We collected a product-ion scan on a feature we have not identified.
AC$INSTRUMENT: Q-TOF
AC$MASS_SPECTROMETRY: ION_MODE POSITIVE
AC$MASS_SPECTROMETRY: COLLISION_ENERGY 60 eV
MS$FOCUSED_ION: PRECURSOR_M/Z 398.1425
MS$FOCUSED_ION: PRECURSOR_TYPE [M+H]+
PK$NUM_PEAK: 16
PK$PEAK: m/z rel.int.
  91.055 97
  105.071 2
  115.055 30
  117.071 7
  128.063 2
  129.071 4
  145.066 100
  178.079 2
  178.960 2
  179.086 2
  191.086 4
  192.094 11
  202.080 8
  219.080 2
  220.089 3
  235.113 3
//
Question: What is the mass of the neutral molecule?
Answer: 397.1348
Question: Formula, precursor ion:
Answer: C22H24NO4S+
Question: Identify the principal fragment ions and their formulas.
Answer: 145.066 C10H9O+; 129.071 C10H9+; 117.071 C9H9+; 115.055 C9H7+; 91.055 C7H7+
Question: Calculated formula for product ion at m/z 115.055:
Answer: C9H7+
Question: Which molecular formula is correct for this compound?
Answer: C22H23NO4S
Question: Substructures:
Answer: amide, benzene ring, furan
Question: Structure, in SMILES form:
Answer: C1(N(Cc2ccccc2)C(=O)Cc2coc3ccc(C)cc23)CCS(=O)(=O)C1
